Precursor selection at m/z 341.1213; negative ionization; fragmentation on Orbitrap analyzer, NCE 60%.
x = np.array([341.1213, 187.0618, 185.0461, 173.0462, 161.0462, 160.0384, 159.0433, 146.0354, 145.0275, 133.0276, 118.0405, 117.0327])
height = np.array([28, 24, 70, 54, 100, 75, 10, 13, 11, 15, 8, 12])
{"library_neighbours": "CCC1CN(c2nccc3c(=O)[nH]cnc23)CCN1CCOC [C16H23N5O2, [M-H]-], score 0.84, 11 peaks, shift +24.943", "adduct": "[M-H]-", "candidate_formulas": "C12H26N2O5S2 (+0.8 ppm), C18H16F2N4O (-1.9 ppm), C13H19FN6O2S (+3.4 ppm), C12H21ClF6N2 (-3.4 ppm); 32 CHNOPSFCl formulas within 5 ppm", "formula": "C18H16F2N4O", "precursor_ion": "C18H15F2N4O-", "fragments": "185.0461 C9H5N4O-, 161.0462 C7H5N4O-, 160.0384 C7H4N4O-", "groups": "benzene ring; pyridine; piperidine; pyrimidine; aryl fluoride", "smiles": "O=c1[nH]cnc2c(N3CCC(c4ccc(F)c(F)c4)CC3)nccc12"}
